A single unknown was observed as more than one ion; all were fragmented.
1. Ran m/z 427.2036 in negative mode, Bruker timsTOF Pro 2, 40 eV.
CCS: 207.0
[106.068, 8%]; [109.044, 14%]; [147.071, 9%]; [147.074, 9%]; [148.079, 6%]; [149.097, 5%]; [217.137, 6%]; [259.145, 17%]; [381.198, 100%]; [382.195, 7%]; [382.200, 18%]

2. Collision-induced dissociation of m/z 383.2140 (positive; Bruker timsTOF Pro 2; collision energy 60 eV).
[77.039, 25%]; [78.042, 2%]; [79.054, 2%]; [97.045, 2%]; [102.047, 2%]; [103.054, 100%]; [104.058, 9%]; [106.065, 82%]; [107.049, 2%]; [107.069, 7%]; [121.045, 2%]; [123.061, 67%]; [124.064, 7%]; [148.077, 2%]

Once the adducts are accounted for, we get 382.2054 from 427.2036 as [M+HCOO]-, 382.2067 from 383.2140 as [M+H]+.
formula: C23H27FN2O2
fragments: from the [M+HCOO]- precursor, 381.198 C23H26FN2O2-; 259.145 C15H19N2O2-; 109.044 C7H6F-
smiles: CC(=O)Nc1ccc(CC(=O)N(CCc2ccc(F)cc2)C2CCCC2)cc1
